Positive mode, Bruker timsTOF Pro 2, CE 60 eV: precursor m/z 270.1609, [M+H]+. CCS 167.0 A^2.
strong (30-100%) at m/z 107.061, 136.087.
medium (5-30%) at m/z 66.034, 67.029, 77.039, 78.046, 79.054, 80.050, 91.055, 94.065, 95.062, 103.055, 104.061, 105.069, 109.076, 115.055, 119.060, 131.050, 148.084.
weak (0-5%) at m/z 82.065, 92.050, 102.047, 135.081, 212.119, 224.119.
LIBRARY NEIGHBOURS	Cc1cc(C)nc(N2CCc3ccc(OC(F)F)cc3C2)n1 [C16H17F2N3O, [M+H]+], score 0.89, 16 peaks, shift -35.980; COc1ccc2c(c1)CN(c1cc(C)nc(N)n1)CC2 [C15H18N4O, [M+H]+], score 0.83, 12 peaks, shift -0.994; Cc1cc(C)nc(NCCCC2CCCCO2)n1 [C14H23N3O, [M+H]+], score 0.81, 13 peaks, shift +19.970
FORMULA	C16H19N3O
DIAGNOSTIC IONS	91.055 = benzyl/tropylium, 77.039 = phenyl
NAME	2-(4,6-dimethylpyrimidin-2-yl)-7-methoxy-1,2,3,4-tetrahydroisoquinoline
SMILES	COc1ccc2c(c1)CN(c1nc(C)cc(C)n1)CC2
